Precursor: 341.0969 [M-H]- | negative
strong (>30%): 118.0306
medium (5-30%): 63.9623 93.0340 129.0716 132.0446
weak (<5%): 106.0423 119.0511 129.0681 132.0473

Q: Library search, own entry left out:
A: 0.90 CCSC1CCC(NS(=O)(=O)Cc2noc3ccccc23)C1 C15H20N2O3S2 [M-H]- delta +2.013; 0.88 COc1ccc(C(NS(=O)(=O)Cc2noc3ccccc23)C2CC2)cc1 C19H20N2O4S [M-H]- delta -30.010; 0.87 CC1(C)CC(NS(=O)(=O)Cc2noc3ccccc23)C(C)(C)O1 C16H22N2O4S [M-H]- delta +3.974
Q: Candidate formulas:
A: C18H18N2O3S (+1.1 ppm), C7H19Cl2F3N8 (-5.9 ppm), C11H20F5O4P (+6.5 ppm), C20H16F2O3 (-7.5 ppm); 87 CHNOPSFCl formulas within 10 ppm
Q: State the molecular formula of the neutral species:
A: C18H18N2O3S
Q: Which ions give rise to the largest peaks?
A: 132.0473 C5H10NOS-, 132.0446 C8H6NO-, 129.0716 C10H9-, 118.0306 C7H4NO-, 63.9623 O2S-
Q: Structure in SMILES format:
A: CC1Cc2ccccc2C1NS(=O)(=O)Cc1noc2ccccc12
Q: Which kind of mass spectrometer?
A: Bruker timsTOF Pro 2
Q: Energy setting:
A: 60 eV
Q: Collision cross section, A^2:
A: 177.6
